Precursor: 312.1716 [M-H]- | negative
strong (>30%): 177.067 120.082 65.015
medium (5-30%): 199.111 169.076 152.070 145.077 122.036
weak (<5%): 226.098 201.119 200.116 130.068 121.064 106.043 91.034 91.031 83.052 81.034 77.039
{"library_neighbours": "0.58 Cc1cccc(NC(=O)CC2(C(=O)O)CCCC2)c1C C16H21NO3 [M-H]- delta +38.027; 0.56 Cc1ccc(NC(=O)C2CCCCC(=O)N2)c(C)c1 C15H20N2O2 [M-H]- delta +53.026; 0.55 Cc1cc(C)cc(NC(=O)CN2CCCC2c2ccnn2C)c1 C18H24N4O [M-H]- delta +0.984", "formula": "C18H23N3O2", "precursor_ion": "C18H22N3O2-", "fragments": "177.067 C9H9N2O2-, 169.076 C11H9N2-, 122.036 C5H4N3O-", "groups": "amide; benzene ring; pyrazole", "name": "N-[1-(3,5-dimethylphenyl)-3-methyl-1H-pyrazol-5-yl]oxane-4-carboxamide", "smiles": "Cc1cc(C)cc(-n2nc(C)cc2NC(=O)C2CCOCC2)c1", "instrument": "Bruker timsTOF Pro 2", "collision_energy": "60 eV", "ccs": "183.7"}
